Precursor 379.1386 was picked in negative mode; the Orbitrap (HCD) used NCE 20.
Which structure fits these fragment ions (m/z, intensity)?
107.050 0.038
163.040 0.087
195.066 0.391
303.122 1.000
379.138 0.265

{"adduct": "[M-H]-", "candidate_formulas": "C21H18F2N4O (+2.7 ppm), C19H24O8 (-3.3 ppm), C14H28Cl2F2N2O3 (+3.6 ppm), C13H28ClF2N2O4P (+4.1 ppm), C11H25FN2O11 (+4.3 ppm); 56 CHNOPSFCl formulas within 5 ppm", "formula": "C19H24O8", "fragments": "303.122 C17H19O5-, 195.066 C10H11O4-, 163.040 C9H7O3-, 107.050 C7H7O-"}
